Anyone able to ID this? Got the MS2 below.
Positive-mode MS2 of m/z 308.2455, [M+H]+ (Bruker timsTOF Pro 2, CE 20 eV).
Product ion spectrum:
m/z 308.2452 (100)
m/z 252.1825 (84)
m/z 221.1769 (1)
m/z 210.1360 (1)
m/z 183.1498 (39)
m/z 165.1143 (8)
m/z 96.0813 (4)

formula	C16H29N5O
smiles	CC1CN(Cc2ncnn2C(C)(C)C)CC1N1CCOCC1
